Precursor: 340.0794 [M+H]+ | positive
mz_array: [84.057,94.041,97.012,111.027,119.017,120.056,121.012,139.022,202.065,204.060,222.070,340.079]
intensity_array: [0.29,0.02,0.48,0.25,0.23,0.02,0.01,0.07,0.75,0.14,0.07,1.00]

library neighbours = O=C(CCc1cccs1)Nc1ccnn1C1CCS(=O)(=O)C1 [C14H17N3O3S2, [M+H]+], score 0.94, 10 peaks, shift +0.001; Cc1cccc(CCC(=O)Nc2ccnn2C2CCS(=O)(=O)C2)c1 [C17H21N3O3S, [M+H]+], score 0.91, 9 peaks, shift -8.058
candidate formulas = C22H13NOS (+1.0 ppm), C14H17N3O3S2 (+2.9 ppm), C8H19F2N3O5S2 (-3.8 ppm), C10H17N3O8S (-4.5 ppm), C7H20ClFN5O3PS (+7.1 ppm); 92 CHNOPSFCl formulas within 10 ppm
formula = C14H17N3O3S2
groups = amide, sulfone, thiophene, pyrazole
smiles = O=C(CCc1ccsc1)Nc1ccnn1C1CCS(=O)(=O)C1
instrument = Bruker timsTOF Pro 2
collision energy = stepped 20/40/60 eV
ccs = 171.6
